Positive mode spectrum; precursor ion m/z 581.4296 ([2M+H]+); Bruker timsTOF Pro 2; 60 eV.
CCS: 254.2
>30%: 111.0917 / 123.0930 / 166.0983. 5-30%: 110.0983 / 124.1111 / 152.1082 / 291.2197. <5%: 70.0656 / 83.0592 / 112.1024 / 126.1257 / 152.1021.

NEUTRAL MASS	290.2107
PRECURSOR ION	C32H53N8O2+
FRAGMENTS	291.2197 C16H27N4O+; 166.0983 C8H12N3O+; 152.1082 C9H14NO+; 123.0930 C7H11N2+; 112.1024 C6H12N2+; 111.0917 C6H11N2+; 110.0983 C7H12N+
FORMULA	C16H26N4O
SMILES	CCc1nn(C)cc1CNC(=O)N1CCCC(C2CC2)C1
